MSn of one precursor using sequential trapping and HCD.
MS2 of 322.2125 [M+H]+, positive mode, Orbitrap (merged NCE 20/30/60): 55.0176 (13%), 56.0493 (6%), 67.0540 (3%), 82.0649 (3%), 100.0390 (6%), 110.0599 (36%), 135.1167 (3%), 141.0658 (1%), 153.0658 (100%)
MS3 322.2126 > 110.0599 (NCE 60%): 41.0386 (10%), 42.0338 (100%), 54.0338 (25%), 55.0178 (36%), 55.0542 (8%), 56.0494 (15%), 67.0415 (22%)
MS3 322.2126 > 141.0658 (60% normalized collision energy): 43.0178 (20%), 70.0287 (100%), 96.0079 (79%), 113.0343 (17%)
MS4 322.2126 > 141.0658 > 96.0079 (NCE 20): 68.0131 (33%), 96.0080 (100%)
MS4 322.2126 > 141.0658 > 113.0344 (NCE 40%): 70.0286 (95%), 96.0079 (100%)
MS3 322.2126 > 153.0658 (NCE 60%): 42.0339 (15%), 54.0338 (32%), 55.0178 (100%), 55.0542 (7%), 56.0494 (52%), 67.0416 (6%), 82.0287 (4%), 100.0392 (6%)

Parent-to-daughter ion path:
C17H28N3O3+ -(C11H20N2O2)-> C6H8NO+
C17H28N3O3+ -(C11H19NO)-> C6H9N2O2+ -(C2H7N)-> C4H2NO2+
C17H28N3O3+ -(C11H19NO)-> C6H9N2O2+ -(C2H4)-> C4H5N2O2+
C17H28N3O3+ -(C10H19NO)-> C7H9N2O2+
1. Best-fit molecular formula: C17H27N3O3
2. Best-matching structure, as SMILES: CCn1cc(CNC(=O)CCCC2CCCCC2)c(=O)[nH]c1=O
3. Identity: 4-cyclohexyl-N-[(1-ethyl-2,4-dioxo-1,2,3,4-tetrahydropyrimidin-5-yl)methyl]butanamide
